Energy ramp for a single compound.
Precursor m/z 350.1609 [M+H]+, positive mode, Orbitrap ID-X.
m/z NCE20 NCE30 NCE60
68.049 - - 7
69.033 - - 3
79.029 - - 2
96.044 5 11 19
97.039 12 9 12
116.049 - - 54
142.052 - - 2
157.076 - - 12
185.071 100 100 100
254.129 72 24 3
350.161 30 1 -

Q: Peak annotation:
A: 254.129 C15H16N3O+, 185.071 C11H9N2O+, 157.076 C10H9N2+, 97.039 C4H5N2O+, 96.044 C5H6NO+
Q: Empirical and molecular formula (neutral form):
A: C19H19N5O2
Q: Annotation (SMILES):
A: Cn1nc(-c2ccccc2)cc1C(=O)N1CCC(Oc2ccncn2)C1
